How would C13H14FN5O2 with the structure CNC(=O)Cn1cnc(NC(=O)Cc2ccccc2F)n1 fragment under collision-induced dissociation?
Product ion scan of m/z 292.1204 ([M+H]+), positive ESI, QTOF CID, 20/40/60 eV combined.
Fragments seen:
> 292.121 ... 100
> 109.045 ... 69
> 97.051 ... 31
> 274.110 ... 31
> 156.088 ... 26
> 85.051 ... 16
> 83.029 ... 8
> 70.040 ... 7
CCS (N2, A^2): 168.4
